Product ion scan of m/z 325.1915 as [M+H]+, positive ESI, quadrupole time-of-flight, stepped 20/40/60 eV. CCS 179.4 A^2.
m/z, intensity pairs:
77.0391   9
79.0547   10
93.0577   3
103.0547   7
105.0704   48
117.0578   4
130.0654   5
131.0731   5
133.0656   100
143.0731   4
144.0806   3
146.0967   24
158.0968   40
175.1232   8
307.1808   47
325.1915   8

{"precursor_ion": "C20H25N2O2+", "formula": "C20H24N2O2", "smiles": "N1(C(=O)c2ccc(C)c(C)c2)CCC(O)(Cc2ccccn2)CC1"}
